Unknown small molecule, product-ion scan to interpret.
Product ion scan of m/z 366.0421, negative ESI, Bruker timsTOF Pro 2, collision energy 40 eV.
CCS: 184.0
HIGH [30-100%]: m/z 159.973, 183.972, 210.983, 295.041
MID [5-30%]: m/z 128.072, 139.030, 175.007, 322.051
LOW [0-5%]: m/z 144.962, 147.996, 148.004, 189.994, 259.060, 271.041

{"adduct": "[M-H]-", "formula": "C16H15Cl2N3O3", "smiles": "O=C(O)C1CCCN(C(=O)c2cnn(-c3ccc(Cl)cc3Cl)c2)C1"}
